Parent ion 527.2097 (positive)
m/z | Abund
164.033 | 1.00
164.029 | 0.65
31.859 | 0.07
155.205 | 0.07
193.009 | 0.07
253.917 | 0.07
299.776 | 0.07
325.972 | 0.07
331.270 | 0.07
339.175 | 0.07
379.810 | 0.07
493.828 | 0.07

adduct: [2M+Na]+
formula: C12H16N2O4
groups: carboxylic acid, amide, piperidine
smiles: Cc1cc(CC(=O)N2CCCCC2C(=O)O)no1
instrument: Bruker timsTOF Pro 2
collision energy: 40 eV
ccs: 211.0
